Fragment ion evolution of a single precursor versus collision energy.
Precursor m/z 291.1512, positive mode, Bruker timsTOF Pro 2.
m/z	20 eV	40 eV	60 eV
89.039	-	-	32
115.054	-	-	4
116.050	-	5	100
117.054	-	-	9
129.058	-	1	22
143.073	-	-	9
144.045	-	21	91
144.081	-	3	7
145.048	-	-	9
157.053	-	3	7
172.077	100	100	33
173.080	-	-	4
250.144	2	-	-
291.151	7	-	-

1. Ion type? [M+H]+
2. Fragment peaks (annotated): 144.045 C9H6NO+; 129.058 C9H7N+; 116.050 C5H7FNO+; 89.039 C4H6FO+
3. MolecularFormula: C16H19FN2O2
4. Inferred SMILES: CCn1cc(C(=O)N2CC(F)CC2CO)c2ccccc21
5. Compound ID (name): [(2S,4S)-1-(1-ethyl-1H-indole-3-carbonyl)-4-fluoropyrrolidin-2-yl]methanol
